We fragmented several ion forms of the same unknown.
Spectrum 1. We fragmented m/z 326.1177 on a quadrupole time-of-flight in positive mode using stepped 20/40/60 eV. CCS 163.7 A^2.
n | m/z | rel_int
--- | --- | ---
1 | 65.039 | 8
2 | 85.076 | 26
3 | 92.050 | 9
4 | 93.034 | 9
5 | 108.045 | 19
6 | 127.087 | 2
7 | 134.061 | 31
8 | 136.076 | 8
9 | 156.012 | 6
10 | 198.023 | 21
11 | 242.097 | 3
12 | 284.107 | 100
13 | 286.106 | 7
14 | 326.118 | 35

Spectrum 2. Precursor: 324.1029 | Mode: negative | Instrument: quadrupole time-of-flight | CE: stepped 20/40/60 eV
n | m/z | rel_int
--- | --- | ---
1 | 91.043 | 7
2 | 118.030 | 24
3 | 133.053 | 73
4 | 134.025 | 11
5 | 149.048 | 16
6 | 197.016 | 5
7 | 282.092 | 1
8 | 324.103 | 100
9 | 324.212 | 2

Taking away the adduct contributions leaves 325.1104 from 326.1177 as [M+H]+; 325.1102 from 324.1029 as [M-H]-.
Q: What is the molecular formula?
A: C14H19N3O4S
Q: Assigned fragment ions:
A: from the [M+H]+ precursor, 284.107 C12H18N3O3S+; 198.023 C8H8NO3S+; 134.061 C8H8NO+; 108.045 C6H6NO+; 85.076 C4H9N2+
Q: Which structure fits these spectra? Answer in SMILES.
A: CC(=O)Nc1ccc(S(=O)(=O)N2CCN(C(C)=O)CC2)cc1
